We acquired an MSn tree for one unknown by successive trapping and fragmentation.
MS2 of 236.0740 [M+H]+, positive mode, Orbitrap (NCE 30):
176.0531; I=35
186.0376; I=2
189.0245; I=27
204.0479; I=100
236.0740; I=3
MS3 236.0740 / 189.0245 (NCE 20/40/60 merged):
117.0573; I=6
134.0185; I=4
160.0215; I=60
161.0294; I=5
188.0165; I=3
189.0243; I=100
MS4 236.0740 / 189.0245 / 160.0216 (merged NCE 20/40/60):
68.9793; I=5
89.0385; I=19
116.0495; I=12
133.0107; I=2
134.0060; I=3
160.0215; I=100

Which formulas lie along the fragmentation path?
C12H14NO2S+, minus C2H7O gives C10H7NOS+, minus CHO gives C9H6NS+
Formula: C12H13NO2S
Smiles: COC(=O)c1sccc1-n1c(C)ccc1C
